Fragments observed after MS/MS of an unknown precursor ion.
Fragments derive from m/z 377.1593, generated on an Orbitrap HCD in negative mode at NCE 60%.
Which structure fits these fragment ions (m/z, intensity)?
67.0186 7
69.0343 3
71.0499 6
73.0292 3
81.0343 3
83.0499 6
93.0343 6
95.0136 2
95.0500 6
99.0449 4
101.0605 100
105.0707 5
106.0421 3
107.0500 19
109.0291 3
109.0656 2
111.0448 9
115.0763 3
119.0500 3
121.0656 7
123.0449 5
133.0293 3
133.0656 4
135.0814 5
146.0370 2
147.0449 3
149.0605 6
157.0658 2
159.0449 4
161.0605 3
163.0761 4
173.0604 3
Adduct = [M-H]-
Formula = C20H26O7
Smiles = O=C1CC2C(=C)C(=O)OC2C(OC(=O)C(C)CC)C(O)(C(=O)C=CC)C1C
Reported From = Ratibida columnifera
